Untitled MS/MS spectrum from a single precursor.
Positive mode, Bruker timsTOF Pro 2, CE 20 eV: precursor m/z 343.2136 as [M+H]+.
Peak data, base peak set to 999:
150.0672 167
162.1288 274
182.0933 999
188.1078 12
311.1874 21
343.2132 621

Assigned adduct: [M+H]+. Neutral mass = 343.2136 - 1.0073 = 342.2063 Da.
Elemental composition C19H26N4O2 (+2.2 ppm, RDBE 9), picked from 33 formulas within 10 ppm.
Assign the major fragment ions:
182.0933 C8H12N3O2+, loss of C11H15N
162.1288 C11H16N+, loss of C8H11N3O2
150.0672 C7H8N3O+, loss of C12H19NO
Likely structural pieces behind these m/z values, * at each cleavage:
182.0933 *C(=O)Nc1cc(CCOC)nn1C
162.1288 *N1CCC(c2ccccc2)C1C
150.0672 *CCc1cc(NC(*)=O)n(C)n1
The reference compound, COCCc1cc(NC(=O)N2CCC(c3ccccc3)C2C)n(C)n1, has the formula C19H26N4O2.
